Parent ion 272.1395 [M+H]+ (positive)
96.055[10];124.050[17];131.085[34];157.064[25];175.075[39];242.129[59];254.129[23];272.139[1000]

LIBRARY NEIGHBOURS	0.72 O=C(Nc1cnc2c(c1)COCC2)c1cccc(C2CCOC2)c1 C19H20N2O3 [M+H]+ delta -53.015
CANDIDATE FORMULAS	C7H19ClFN7O (-0.5 ppm), C15H17N3O2 (+0.5 ppm), C7H21N5O4S (+2.9 ppm); 9 CHNOPSFCl formulas within 5 ppm
FORMULA	C15H17N3O2
FRAGMENTS	242.129 C14H16N3O+; 175.075 C11H11O2+; 131.085 C10H11+
NEUTRAL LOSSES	CH2O (formaldehyde) to 242.129
SMILES	Cn1cc(NC(=O)c2cccc(C3CCOC3)c2)cn1
INSTRUMENT	Orbitrap ID-X
COLLISION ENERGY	NCE 15
